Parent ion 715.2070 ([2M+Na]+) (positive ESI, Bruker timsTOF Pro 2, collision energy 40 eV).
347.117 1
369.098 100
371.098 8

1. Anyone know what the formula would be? C18H19ClN2O3
